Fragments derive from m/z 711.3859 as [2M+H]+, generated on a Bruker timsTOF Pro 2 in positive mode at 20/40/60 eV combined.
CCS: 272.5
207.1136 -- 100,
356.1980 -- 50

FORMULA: C20H25N3O3
PRECURSOR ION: C40H51N6O6+
RDBE: 10
SMILES: c1(C)ccc(C)cc1NC(=O)C(C)Nc1ccc(NC(=O)COC)cc1
